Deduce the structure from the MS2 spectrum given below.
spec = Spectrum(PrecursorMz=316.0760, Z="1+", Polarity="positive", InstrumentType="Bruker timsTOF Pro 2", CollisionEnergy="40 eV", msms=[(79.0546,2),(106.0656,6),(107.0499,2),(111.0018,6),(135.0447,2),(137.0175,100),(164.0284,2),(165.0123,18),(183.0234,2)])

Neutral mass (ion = [M+H]+): 316.0760 - 1.0073 = 315.0687 Da.
Searched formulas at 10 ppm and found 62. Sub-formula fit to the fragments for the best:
C12H14FN3O4S -0.6 ppm, 100%
C10H8F3N7O2 -1.4 ppm, 100%
C13H18NO4PS -2.2 ppm, 100%
C15H13N3O3S +3.1 ppm, 100%
C13H10FN7S -4.8 ppm, 100%
Tie-break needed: C15H13N3O3S = C10H8F3N7O2 on fragment coverage. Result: C15H13N3O3S (+3.1 ppm, RDBE 11).
Main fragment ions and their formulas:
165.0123 C7H5N2OS+, loss of C8H9NO2
137.0175 C6H5N2S+, loss of C9H9NO3
106.0656 C7H8N+, loss of C8H6N2O3S
Fragment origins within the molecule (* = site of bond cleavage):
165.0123 *C(=O)Cc1cn2ccsc2n1
137.0175 *Cc1cn2ccsc2n1
106.0656 *NC(*)c1ccccc1
It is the C15H13N3O3S compound drawn as c1ccccc1C(NC(=O)Cc1cn2ccsc2n1)C(=O)O.
Exact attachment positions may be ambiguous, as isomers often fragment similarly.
